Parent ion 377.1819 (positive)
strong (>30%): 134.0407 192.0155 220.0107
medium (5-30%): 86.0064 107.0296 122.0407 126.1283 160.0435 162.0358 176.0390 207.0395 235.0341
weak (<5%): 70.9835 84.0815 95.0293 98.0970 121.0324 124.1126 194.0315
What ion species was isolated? [M+H]+. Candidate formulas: C19H25FN4OS (+3.5 ppm), C16H29FN4OS2 (-5.5 ppm), C19H28F3O2P (-8.7 ppm); 84 CHNOPSFCl formulas within 10 ppm. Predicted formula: C19H25FN4OS. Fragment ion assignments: 220.0107 C10H5FN2OS+, 207.0395 C10H8FN2S+, 192.0155 C9H5FN2S+. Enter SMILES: CCCN1CCC(NC(=O)c2cnc(SC)n2-c2ccc(F)cc2)CC1. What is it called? 1-(4-fluorophenyl)-2-(methylsulfanyl)-N-(1-propylpiperidin-4-yl)-1H-imidazole-5-carboxamide. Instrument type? Bruker timsTOF Pro 2. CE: 60 eV. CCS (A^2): 187.0.
